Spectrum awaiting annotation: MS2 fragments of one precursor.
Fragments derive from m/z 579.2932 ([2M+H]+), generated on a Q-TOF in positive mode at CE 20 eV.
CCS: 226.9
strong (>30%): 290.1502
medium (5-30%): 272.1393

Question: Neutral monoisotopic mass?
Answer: 289.1426
Question: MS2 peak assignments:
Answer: 290.1502 C15H20N3O3+; 272.1393 C15H18N3O2+
Question: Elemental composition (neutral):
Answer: C15H19N3O3
Question: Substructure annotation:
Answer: amide; lactam; pyridine
Question: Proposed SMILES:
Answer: Cc1ccc(C(=O)NC2CCC(=O)NC23CCC3)c(=O)[nH]1
